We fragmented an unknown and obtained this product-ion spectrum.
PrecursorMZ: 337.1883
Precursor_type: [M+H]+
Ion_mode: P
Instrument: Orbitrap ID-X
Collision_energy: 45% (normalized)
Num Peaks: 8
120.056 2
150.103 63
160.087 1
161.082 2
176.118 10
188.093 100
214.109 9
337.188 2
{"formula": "C17H20N8", "smiles": "c1cnn(-c2ccc(N3CCN(c4nc(C)cc(C)n4)CC3)nn2)c1"}
